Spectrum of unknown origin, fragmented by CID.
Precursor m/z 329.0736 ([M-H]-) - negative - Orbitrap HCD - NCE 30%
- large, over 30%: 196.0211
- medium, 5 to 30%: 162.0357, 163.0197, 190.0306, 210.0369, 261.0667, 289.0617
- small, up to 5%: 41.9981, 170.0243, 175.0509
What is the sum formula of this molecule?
C17H12F2N2O3
Which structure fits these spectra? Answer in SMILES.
O=C(CN1C(=O)c2ccccc2C(F)(F)C1=O)Nc1ccccc1
